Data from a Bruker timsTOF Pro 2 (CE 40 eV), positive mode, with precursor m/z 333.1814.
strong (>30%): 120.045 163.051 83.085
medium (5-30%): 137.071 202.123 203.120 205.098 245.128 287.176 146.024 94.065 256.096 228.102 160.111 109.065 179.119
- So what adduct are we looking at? [M+H]+
- MS2 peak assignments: 245.128 C14H17N2O2+; 205.098 C11H13N2O2+; 203.120 C12H15N2O+; 202.123 C13H16NO+; 163.051 C8H7N2O2+; 137.071 C7H9N2O+; 120.045 C7H6NO+; 83.085 C6H11+
- What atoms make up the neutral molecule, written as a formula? C18H24N2O4
- Which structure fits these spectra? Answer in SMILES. CC(C)NC(=O)c1ccc(NC(=O)CC2(C(=O)O)CCCC2)cc1
